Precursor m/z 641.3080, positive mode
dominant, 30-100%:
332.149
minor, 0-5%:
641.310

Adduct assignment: [2M+Na]+. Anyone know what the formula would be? C17H19N5O. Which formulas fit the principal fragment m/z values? 332.149 C17H19N5NaO+. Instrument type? Bruker timsTOF Pro 2. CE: 20 eV. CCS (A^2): 251.7.
